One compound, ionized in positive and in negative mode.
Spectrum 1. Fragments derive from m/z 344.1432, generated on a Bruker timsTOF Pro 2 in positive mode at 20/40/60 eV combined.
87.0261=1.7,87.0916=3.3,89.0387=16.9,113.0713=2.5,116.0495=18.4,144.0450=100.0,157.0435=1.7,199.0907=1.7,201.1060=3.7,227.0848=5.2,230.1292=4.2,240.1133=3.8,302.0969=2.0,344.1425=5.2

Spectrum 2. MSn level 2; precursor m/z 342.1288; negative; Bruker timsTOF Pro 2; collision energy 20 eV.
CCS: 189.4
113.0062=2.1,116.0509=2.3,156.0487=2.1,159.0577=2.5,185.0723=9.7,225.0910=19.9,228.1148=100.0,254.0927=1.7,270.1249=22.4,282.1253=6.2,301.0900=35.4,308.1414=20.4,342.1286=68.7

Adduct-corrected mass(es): 343.1359 from 344.1432 as [M+H]+; 343.1361 from 342.1288 as [M-H]-.
Question: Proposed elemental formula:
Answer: C18H21N3O2S
Question: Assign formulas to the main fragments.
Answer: from the [M+H]+ precursor, 240.1133 C14H14N3O+; 230.1292 C13H16N3O+; 227.0848 C10H15N2O2S+; 144.0450 C9H6NO+; 116.0495 C8H6N+
Question: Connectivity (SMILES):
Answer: C=CCSCC(=O)N1CCN(C(=O)c2cc3ccccc3[nH]2)CC1
